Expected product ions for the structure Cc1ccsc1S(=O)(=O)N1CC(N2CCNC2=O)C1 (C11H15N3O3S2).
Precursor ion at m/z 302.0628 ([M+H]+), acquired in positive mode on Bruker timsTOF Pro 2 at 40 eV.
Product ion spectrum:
ABUNDANT [30-100%]: 99.0557, 113.0061, 113.0713, 160.9730 | LESS ABUNDANT [5-30%]: 70.0289, 85.0107, 87.0552, 97.0109, 125.0714, 141.0906, 162.9685
CCS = 160.7
